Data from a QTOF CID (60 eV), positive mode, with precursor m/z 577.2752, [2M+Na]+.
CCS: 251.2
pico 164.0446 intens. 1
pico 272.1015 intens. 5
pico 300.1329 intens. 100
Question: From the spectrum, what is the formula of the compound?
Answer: C14H19N3O3
Question: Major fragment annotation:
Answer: 300.1329 C14H19N3NaO3+, 272.1015 C12H15N3NaO3+
Question: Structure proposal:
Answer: CCOC(=O)c1cn(C)nc1NC(=O)CC1C=CCC1
